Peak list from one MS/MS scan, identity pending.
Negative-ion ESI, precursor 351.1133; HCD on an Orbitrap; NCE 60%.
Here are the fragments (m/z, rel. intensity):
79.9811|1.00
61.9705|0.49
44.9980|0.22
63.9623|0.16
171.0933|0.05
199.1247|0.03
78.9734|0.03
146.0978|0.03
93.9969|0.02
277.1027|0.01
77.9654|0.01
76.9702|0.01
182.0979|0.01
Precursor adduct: [M+HCOO]-
Neutral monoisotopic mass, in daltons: 306.1150
Which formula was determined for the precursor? C15H19N4O4S-
MS2 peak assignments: 79.9811 H2NO2S-, 63.9623 O2S-, 61.9705 NOS-
Label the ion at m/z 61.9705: NOS-
Loss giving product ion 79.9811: C15H17N3O2
Elemental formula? C14H18N4O2S
Ring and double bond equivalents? 8
Detected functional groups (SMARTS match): sulfonamide; benzene ring
Compound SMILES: NS(=O)(=O)CCc1cn(-c2cccc3c2CCCC3)nn1
